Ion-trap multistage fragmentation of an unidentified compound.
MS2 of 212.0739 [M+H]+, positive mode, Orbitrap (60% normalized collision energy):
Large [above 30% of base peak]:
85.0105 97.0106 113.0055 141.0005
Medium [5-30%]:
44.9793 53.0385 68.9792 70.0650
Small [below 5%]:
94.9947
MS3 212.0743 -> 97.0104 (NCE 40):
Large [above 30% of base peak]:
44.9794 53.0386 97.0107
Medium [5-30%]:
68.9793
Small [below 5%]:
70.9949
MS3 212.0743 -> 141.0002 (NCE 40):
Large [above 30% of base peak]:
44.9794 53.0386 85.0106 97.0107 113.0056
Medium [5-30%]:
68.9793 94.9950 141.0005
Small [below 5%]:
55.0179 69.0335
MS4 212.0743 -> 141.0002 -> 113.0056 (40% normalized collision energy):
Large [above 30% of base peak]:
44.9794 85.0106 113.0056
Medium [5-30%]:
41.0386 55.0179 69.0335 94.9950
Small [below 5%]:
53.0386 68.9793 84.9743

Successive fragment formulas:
C10H14NO2S+ -(C5H9NO2)-> C5H5S+
C10H14NO2S+ -(C4H9N)-> C6H5O2S+ -(CO)-> C5H5OS+
Question: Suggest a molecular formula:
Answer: C10H13NO2S
Question: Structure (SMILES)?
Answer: O=C(O)c1ccc(CN2CCCC2)s1
